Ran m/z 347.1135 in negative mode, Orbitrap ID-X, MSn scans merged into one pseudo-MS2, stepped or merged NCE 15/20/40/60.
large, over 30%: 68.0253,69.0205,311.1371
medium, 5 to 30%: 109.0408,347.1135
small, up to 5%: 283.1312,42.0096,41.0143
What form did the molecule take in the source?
[M+Cl]-
Neutral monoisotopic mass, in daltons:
312.1447
What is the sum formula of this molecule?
C14H16N8O
Give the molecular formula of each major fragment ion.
311.1371 C14H15N8O-; 69.0205 CHN4-; 68.0253 C2H2N3-
Which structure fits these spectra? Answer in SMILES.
c1(Cn2cncn2)ccc(NC(=O)CCCn2cnnn2)cc1
